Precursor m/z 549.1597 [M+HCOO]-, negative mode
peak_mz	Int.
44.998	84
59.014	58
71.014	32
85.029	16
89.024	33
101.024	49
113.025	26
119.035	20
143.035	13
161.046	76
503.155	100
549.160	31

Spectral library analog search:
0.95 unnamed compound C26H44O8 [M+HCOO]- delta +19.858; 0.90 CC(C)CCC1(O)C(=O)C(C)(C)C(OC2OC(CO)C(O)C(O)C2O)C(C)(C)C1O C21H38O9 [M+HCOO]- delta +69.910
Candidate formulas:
C16H33ClF3N2O8P (0.0 ppm), C14H30F2N2O15 (+0.1 ppm), C18H30F6O7S (-0.3 ppm), C16H31Cl2F5N6S (-2.6 ppm), C25H28O11 (-3.3 ppm); 219 CHNOPSFCl formulas within 5 ppm
Molecular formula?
C25H28O11
Parent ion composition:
C26H29O13-
Which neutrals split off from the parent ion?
CH2O2 (formic acid from the adduct) to 503.155
Is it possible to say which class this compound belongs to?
Phenylpropanoids and polyketides > 2-arylbenzofuran flavonoids
Biosynthetic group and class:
Shikimates and Phenylpropanoids > Lignans
Identify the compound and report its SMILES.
COc1cc(C(O)CCOC2OC(CO)C(O)C(O)C2O)cc2cc(-c3ccc4c(c3)OCO4)oc12
Taxonomic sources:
Styrax obassis
Which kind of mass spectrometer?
Orbitrap ID-X
Which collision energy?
stepped or merged NCE 15/20/60
